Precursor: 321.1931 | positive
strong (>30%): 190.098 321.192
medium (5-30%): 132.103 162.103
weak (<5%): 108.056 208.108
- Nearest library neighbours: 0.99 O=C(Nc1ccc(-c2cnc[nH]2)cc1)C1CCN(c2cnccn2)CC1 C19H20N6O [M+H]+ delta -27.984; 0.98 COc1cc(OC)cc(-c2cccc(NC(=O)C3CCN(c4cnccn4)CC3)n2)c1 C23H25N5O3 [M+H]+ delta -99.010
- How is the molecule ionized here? [M+H]+
- Which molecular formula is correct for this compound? C16H24N4O3
- Main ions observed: 190.098 C10H12N3O+; 162.103 C9H12N3+; 132.103 C6H14NO2+
- Can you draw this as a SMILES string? CC(C)N(CCC(=O)O)C(=O)C1CCN(c2cnccn2)CC1
- Instrument: Bruker timsTOF Pro 2
- Collision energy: 20 eV
